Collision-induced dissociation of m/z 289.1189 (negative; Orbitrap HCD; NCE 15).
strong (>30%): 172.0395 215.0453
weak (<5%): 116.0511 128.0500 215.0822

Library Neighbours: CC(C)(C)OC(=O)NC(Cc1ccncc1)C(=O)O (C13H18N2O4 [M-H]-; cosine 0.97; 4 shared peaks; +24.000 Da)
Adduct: [M-H]-
Candidate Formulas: C15H18N2O4 (-1.7 ppm), C8H15FN8O3 (+3.7 ppm), C15H21ClF2O (+4.4 ppm); 15 CHNOPSFCl formulas within 5 ppm
Formula: C15H18N2O4
Fragments: 215.0453 C11H7N2O3-; 172.0395 C10H6NO2-; 128.0500 C9H6N-
Class: Organic acids and derivatives > Carboxylic acids and derivatives
Groups: carboxylic acid; nitrile; carbamate; benzene ring
Smiles: CC(C)(C)OC(=O)NC(Cc1ccc(C#N)cc1)C(=O)O
